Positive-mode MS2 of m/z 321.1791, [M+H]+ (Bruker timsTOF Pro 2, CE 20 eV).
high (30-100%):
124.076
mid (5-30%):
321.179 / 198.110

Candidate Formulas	C15H23F3N2O2 (+2.1 ppm), C15H29ClN2OS (+9.1 ppm), C14H29N2O2PS (+9.6 ppm); 27 CHNOPSFCl formulas within 10 ppm
Formula	C15H23F3N2O2
Fragments	198.110 C8H15F3NO+
Smiles	CCc1nc(C)c(CN2CCC(C(C)(O)C(F)(F)F)CC2)o1
